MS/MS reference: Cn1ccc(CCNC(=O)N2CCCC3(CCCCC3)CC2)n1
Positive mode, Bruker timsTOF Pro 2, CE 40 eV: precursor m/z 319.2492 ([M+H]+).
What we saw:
> 30 %	109.0767,152.0833,168.1757
5–30 %	81.0708,95.0863,109.1020,126.0920,177.1286,194.1549
≤ 5 %	86.0610,100.0767,112.0768,149.1330,152.1447,166.1600,176.1445
